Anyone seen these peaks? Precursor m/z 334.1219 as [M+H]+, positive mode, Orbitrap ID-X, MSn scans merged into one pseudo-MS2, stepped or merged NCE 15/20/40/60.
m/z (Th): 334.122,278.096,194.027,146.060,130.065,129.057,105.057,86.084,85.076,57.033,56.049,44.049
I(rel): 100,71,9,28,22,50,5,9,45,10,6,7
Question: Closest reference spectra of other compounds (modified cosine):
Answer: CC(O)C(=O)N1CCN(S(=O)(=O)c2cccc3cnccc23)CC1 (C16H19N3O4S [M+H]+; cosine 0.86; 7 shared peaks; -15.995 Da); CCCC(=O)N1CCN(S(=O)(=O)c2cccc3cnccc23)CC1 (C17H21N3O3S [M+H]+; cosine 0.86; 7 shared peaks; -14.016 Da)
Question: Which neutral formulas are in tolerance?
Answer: C16H19N3O3S (-0.3 ppm), C13H23ClF3NOS (+1.6 ppm), C10H22Cl2FN5O2 (+3.5 ppm); 33 CHNOPSFCl formulas within 5 ppm
Question: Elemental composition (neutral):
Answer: C16H19N3O3S
Question: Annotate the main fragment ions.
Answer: 278.096 C13H16N3O2S+, 194.027 C9H8NO2S+, 130.065 C9H8N+, 129.057 C9H7N+, 86.084 C4H10N2+, 85.076 C4H9N2+, 57.033 C3H5O+, 44.049 C2H6N+
Question: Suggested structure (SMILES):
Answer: CCC(=O)N1CCN(S(=O)(=O)c2cccc3cnccc23)CC1
